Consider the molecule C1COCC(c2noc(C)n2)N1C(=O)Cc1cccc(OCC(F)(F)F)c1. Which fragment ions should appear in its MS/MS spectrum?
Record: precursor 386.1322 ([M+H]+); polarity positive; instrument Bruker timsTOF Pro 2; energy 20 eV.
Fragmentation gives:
<86.0605, 47.9> C4H8NO+
<128.0824, 2.4> C5H10N3O+
<170.0930, 100.0> C7H12N3O2+
<189.0527, 19.2> C9H8F3O+
<302.1011, 27.0> C14H15F3NO3+
<344.1221, 5.0> C15H17F3N3O3+
<386.1330, 37.2> C17H19F3N3O4+
